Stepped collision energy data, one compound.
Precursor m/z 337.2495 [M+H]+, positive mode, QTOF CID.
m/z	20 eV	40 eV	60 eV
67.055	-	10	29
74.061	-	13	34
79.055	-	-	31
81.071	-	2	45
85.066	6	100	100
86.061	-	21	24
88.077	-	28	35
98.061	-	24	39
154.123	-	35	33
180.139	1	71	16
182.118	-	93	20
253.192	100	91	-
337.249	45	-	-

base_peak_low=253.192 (C14H25N2O2+); base_peak_high=85.066 (C5H9O+)
FRAGMENTS: 253.192 C14H25N2O2+, 182.118 C10H16NO2+, 180.139 C11H18NO+, 154.123 C9H16NO+, 98.061 C5H8NO+, 88.077 C4H10NO+, 86.061 C4H8NO+, 85.066 C5H9O+
FORMULA: C19H32N2O3
SMILES: O=C(C1CC12CCN(CCOC1CCCCO1)CC2)N1CCCC1
